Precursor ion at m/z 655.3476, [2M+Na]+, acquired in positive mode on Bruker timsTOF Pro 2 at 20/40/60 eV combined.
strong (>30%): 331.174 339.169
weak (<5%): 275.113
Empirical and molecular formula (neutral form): C18H24N2O3.
